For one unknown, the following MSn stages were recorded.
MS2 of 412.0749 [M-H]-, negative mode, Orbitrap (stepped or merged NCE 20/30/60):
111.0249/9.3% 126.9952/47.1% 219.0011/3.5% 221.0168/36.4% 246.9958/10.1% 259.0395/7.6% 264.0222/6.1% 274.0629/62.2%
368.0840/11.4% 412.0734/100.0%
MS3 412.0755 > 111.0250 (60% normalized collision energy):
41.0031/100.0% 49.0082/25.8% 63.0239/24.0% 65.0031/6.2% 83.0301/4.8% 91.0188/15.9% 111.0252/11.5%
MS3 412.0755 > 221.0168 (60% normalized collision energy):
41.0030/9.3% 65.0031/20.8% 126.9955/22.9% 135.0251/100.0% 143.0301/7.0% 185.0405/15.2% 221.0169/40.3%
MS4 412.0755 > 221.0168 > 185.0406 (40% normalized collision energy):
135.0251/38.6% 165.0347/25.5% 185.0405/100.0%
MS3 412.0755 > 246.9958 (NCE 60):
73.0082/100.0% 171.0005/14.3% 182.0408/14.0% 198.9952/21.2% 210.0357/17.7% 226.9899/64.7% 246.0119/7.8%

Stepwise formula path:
C22H16ClFNO4- -(C16H12ClNO3)-> C6H4FO-
formula	C22H17ClFNO4
smiles	Clc1ccc(Oc2ccc(F)cc2)c(C(=O)NC(C)c2ccc(C(=O)O)cc2)c1
